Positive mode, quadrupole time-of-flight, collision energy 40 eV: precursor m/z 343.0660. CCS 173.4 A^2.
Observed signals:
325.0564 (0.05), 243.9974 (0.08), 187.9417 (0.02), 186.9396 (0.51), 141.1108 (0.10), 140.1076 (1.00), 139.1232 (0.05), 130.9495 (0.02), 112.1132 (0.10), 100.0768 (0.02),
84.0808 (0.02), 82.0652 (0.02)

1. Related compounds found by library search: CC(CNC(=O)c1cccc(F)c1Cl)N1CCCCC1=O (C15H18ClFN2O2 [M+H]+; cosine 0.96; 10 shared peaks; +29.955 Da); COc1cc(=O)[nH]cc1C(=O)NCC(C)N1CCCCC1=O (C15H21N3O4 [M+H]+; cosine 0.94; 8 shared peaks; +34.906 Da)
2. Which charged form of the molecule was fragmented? [M+H]+
3. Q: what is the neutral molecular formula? C14H19BrN2O3
4. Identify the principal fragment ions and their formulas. 186.9396 C6H4BrO2+; 140.1076 C8H14NO+; 112.1132 C7H14N+
5. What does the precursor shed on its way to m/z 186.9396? C8H16N2O
6. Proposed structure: Cc1cc(C(=O)NCC(C)N2CCCCC2=O)oc1Br
